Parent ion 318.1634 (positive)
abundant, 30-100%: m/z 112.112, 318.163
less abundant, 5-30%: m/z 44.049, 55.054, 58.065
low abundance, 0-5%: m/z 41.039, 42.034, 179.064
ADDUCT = [M+H]+
NEUTRAL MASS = 317.1562
FORMULA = C17H23N3OS
SMILES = Cc1cc(C)c2nc(NC(=O)CN3CCCCCC3)sc2c1
INSTRUMENT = Orbitrap ID-X, MSn scans merged into one pseudo-MS2
COLLISION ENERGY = merged NCE 20/30/40/60
